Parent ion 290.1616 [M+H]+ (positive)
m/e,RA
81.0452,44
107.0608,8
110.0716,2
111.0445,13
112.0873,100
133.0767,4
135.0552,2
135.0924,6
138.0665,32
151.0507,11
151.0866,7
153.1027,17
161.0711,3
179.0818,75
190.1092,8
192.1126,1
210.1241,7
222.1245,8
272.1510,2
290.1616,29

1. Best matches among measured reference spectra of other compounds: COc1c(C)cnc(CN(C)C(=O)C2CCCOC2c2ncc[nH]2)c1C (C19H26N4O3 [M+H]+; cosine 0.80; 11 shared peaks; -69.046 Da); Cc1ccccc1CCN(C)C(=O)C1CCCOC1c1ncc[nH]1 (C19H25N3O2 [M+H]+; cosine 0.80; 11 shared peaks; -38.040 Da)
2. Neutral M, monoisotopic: 289.1539
3. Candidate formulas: C14H19N5O2 (+1.6 ppm), C9H22F3N5S (-1.7 ppm), C9H20ClN9 (+4.5 ppm), C9H19F4N5O (+6.1 ppm); 11 CHNOPSFCl formulas within 10 ppm
4. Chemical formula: C14H19N5O2
5. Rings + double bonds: 8
6. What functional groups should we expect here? amide, pyrazole
7. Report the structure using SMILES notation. n1cc(C2OCCCC2C(=O)N(C)Cc2cc[nH]n2)c[nH]1
8. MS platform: Bruker timsTOF Pro 2
9. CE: 20 eV
10. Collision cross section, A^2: 162.6
